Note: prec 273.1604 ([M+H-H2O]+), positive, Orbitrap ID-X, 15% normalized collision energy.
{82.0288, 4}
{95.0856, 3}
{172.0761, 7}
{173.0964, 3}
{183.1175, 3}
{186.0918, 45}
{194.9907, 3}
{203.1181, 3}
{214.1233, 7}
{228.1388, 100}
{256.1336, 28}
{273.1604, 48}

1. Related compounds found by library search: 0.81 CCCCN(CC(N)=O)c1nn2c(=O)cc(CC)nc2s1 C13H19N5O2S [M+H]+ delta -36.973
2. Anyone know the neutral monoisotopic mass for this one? 290.1630
3. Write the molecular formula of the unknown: C16H22N2O3
4. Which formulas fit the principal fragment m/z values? 256.1336 C16H18NO2+; 228.1388 C15H18NO+; 214.1233 C14H16NO+; 186.0918 C12H12NO+; 172.0761 C11H10NO+
5. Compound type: Fatty amides
6. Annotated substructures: amide; alcohol
7. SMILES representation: CC(=CC=CC=CCc1cnco1)C(O)C(C)(C)C(N)=O
8. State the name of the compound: Phthoxazolin
9. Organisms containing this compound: Streptomyces avermitilis, Streptomyces albus
